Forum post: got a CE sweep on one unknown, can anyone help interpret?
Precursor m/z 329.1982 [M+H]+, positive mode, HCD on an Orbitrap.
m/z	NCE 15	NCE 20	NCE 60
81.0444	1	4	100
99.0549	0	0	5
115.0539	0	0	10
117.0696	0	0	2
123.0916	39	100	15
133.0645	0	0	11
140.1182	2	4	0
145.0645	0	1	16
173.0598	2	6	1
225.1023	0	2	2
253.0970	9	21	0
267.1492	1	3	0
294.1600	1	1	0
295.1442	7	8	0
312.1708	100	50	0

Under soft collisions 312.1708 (C18H22N3O2+) leads; under hard collisions 81.0444 (C4H5N2+) leads.
FRAGMENTS	312.1708 C18H22N3O2+, 253.0970 C15H13N2O2+, 145.0645 C10H9O+, 133.0645 C9H9O+, 123.0916 C7H11N2+, 115.0539 C9H7+, 81.0444 C4H5N2+
FORMULA	C18H24N4O2
SMILES	O=C(NCc1ccn(C(C)C)n1)C1(N)CCc2c(OC)cccc21
